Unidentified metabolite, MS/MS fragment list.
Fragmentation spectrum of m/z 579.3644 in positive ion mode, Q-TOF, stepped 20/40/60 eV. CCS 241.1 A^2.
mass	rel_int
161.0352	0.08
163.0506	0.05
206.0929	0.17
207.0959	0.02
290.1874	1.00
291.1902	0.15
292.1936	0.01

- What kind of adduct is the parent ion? [2M+H]+
- Molecular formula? C16H23N3O2
- Proposed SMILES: CCC(CC)CN(CC)C(=O)c1cnc2onc(C)c2c1
